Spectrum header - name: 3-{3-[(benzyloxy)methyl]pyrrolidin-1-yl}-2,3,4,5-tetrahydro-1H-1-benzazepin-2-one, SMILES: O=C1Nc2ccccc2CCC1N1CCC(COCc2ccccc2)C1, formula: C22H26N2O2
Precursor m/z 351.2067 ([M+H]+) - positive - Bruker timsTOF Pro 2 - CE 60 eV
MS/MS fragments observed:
mz:79.054 ab:8 [C6H7+] / mz:91.054 ab:99 [C7H7+] / mz:106.065 ab:100 [C7H8N+] / mz:117.058 ab:15 [C8H7N+] / mz:130.066 ab:9 [C9H8N+] / mz:132.081 ab:56 [C9H10N+]
Ion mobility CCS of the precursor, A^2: 181.9
